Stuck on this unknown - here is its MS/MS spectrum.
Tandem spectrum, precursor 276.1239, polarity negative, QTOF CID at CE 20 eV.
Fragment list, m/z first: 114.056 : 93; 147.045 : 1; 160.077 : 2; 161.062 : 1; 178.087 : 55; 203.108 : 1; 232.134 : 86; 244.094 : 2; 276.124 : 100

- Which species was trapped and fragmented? [M-H]-
- Top-ranked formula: C15H19NO4
- Assigned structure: COc1cccc(CCC(=O)N2CCC(C(=O)O)C2)c1
